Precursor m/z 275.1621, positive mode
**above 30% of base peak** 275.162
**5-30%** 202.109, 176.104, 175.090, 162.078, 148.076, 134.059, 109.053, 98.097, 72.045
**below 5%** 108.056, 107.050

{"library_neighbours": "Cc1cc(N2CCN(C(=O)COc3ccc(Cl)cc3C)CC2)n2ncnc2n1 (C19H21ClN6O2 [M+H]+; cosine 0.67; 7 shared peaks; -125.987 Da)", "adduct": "[M+H]+", "candidate_formulas": "C13H18N6O (+2.2 ppm), C12H22F4O2 (-2.8 ppm), C12H22N2O5 (+7.1 ppm), C17H22O3 (-7.6 ppm); 14 CHNOPSFCl formulas within 10 ppm", "formula": "C13H18N6O", "rdbe": "8", "smiles": "CN(C)C(=O)C1CCCN1c1cc(C)nc2ncnn12", "instrument": "Bruker timsTOF Pro 2", "collision_energy": "stepped 20/40/60 eV", "ccs": "159.1"}
